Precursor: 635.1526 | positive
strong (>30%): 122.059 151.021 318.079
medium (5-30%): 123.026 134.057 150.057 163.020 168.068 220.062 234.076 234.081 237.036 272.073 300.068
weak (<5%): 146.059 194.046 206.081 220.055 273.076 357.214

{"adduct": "[2M+H]+", "formula": "C16H15NO4S", "fragments": "318.079 C16H16NO4S+, 151.021 C8H7OS+, 122.059 C7H8NO+", "rdbe": "10", "groups": "carboxylic acid; amide; benzene ring; thiophene", "smiles": "C(Oc1cccc(NC(=O)C2CC2c2ccsc2)c1)C(=O)O", "instrument": "Bruker timsTOF Pro 2", "collision_energy": "40 eV", "ccs": "236.4"}
